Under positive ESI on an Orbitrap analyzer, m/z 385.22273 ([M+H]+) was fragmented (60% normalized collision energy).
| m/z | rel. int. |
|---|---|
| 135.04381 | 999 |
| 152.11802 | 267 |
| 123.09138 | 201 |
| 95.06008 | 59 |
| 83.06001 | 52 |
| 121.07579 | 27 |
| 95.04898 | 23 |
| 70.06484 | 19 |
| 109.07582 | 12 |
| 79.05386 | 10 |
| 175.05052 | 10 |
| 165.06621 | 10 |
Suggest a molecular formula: C21H28N4O3. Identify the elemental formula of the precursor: C21H29N4O3+. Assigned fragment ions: 152.11802 C8H14N3+; 135.04381 C8H7O2+; 123.09138 C7H11N2+; 95.06008 C5H7N2+; 83.06001 C4H7N2+. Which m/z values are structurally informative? 135.04381 = methylenedioxybenzyl or methoxybenzoyl. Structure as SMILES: COc1ccccc1C(=O)NC(C(=O)N1CCC(c2nccn2C)C1)C(C)C.
